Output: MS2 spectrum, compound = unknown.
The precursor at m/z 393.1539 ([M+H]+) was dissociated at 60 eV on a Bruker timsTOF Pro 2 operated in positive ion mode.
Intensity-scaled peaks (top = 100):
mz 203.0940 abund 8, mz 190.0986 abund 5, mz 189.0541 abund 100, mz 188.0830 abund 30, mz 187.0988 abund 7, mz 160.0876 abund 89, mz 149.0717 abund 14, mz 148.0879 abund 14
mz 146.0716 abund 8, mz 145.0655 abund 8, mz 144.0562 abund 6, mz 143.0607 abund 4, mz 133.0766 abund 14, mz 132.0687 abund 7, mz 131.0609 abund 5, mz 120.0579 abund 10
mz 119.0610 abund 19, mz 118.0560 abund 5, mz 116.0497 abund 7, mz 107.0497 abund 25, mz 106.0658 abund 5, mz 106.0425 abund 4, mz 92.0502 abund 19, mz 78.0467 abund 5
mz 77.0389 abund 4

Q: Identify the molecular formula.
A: C19H19F3N4O2
Q: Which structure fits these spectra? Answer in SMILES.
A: Cn1nc(C)c2cc(C(=O)NCc3ccc(OCC(F)(F)F)cc3)c(C)nc21
